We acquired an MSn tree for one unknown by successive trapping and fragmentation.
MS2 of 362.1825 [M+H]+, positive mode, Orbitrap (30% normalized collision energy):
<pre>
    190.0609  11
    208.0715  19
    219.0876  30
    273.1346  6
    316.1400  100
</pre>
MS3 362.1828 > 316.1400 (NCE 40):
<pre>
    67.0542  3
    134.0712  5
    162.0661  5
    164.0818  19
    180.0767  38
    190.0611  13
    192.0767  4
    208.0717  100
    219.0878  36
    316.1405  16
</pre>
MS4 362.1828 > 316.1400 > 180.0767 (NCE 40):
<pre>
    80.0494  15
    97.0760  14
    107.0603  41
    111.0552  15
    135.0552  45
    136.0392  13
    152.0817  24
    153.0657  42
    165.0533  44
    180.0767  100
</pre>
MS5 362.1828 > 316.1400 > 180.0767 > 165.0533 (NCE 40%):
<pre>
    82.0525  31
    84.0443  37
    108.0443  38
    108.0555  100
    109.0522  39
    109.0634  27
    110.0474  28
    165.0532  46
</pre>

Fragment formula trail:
C17H24N5O4+ -(C2H6O)-> C15H18N5O3+
formula	C17H23N5O4
smiles	CCOC(=O)NC1CCN(C(=O)c2cc(C)nc3c2c(=O)[nH]n3C)CC1
